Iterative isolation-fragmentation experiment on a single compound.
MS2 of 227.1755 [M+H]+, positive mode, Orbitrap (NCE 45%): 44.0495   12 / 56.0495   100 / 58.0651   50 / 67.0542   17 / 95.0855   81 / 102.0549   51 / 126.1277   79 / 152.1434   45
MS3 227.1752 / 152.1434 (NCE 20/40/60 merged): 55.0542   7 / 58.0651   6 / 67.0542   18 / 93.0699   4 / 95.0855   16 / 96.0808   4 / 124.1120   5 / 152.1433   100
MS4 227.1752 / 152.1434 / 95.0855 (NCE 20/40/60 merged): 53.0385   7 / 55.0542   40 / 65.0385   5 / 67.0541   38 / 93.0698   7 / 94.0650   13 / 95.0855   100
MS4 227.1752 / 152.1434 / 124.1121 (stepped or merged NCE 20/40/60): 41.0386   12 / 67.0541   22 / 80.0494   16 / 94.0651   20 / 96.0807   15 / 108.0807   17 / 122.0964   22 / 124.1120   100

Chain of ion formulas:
C12H23N2O2+, minus C2H5NO2 gives C10H18N+, minus C3H7N gives C7H11+
C12H23N2O2+, minus C2H5NO2 gives C10H18N+, minus C2H4 gives C8H14N+
- Neutral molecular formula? C12H22N2O2
- Canonical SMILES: CN1CCN(CC(=O)O)C2(CCCCC2)C1
